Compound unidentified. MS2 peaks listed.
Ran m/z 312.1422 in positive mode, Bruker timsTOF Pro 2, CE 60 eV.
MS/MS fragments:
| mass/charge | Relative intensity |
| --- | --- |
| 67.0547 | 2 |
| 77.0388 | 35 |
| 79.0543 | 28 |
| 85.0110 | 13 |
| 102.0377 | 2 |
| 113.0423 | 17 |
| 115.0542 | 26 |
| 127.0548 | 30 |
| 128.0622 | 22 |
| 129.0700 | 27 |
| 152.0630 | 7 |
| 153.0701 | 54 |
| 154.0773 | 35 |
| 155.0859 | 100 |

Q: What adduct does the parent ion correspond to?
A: [M+H-H2O]+
Q: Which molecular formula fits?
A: C19H23NO2S
Q: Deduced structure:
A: CC(C(=O)NCC1(O)CCSCC1)c1ccc2ccccc2c1
